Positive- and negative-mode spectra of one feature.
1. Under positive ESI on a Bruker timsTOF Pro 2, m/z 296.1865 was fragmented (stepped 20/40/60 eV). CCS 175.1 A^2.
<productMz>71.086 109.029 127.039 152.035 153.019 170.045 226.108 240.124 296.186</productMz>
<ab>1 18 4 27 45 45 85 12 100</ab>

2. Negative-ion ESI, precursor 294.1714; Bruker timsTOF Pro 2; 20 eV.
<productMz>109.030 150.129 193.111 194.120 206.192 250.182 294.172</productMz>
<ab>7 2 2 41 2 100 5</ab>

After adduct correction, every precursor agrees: 295.1792 from 296.1865 as [M+H]+, 295.1787 from 294.1714 as [M-H]-.
From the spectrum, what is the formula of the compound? C16H25NO4. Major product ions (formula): from the [M+H]+ precursor, 226.108 C11H16NO4+, 170.045 C7H8NO4+, 153.019 C7H5O4+, 152.035 C7H6NO3+, 109.029 C6H5O2+. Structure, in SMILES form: Cc1cc(C(=O)N(CC(C)C)CC(C)(C)C)oc1C(=O)O. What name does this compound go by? 5-[(2,2-dimethylpropyl)(2-methylpropyl)carbamoyl]-3-methylfuran-2-carboxylic acid.
